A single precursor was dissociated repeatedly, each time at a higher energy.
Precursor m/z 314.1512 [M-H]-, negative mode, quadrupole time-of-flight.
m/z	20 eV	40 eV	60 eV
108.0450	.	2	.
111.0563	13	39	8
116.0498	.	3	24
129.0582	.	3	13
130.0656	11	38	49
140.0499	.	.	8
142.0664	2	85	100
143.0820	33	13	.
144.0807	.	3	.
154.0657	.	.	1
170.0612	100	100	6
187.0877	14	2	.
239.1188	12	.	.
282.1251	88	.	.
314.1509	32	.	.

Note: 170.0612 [C11H8NO-] is the top peak at low CE, replaced by 142.0664 [C10H8N-] once the energy is high.
What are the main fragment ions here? 282.1251 C16H16N3O2-; 239.1188 C15H15N2O-; 187.0877 C11H11N2O-; 170.0612 C11H8NO-; 143.0820 C6H11N2O2-; 142.0664 C10H8N-; 130.0656 C9H8N-; 129.0582 C9H7N-. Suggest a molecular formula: C17H21N3O3. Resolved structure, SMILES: COC1CC(C(N)=O)N(C(=O)Cn2c(C)cc3ccccc32)C1.
